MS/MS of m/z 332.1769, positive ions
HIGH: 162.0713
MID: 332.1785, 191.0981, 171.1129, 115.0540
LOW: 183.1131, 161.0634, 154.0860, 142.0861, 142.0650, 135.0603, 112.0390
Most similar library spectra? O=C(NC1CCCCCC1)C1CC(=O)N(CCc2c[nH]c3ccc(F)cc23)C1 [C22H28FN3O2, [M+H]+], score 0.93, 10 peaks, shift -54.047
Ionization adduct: [M+H]+
Formulas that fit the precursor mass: C18H22FN3O2 (+0.1 ppm), C13H25F4N3S (-2.7 ppm), C11H19F2N9O (+4.7 ppm), C16H27FNO3P (-4.9 ppm); 17 CHNOPSFCl formulas within 5 ppm
What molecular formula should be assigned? C18H22FN3O2
Identify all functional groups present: amide, lactam, benzene ring, indole, aryl fluoride
Structure, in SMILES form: CC(C)NC(=O)C1CC(=O)N(CCc2c[nH]c3ccc(F)cc23)C1
MS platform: Orbitrap ID-X
Energy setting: stepped or merged NCE 20/30/60
